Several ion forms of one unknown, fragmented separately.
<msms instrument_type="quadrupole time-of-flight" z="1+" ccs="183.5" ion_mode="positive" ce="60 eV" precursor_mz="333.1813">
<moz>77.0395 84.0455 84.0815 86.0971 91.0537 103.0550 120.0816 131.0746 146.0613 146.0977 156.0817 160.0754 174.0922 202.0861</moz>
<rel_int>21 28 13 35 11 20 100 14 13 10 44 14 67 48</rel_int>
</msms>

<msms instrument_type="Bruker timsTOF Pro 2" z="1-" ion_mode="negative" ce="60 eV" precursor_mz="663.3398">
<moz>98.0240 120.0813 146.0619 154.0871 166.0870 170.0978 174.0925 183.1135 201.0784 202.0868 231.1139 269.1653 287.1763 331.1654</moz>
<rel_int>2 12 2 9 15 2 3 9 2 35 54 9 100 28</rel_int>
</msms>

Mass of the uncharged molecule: 332.1740 from 333.1813 as [M+H]+; 332.1735 from 663.3398 as [2M-H]-.
1. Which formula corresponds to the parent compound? C18H24N2O4
2. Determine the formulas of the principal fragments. from the [M+H]+ precursor, 202.0861 C12H12NO2+; 174.0922 C11H12NO+; 156.0817 C11H10N+; 120.0816 C8H10N+; 86.0971 C5H12N+
3. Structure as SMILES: Cc1cc(C)c(C(=O)O)cc1NC(=O)C1CC(=O)N(CC(C)C)C1
